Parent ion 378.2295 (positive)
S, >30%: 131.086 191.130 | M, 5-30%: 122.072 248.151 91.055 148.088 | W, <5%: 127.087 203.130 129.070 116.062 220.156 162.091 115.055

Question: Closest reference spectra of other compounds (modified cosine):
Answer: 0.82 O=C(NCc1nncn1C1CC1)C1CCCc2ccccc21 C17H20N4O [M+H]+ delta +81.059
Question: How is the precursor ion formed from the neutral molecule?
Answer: [M+H]+
Question: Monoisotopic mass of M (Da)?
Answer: 377.2216
Question: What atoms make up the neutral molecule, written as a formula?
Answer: C22H27N5O
Question: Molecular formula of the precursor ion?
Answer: C22H28N5O+
Question: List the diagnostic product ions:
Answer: 91.055 = benzyl/tropylium
Question: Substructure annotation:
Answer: lactam; tertiary amine; benzene ring; piperazine
Question: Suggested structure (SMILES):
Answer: n1ccnc(N2CCN(C3CCN(C4CCCc5ccccc54)C3=O)CC2)c1
Question: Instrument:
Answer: Bruker timsTOF Pro 2
Question: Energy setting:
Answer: 40 eV
Question: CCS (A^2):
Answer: 197.0
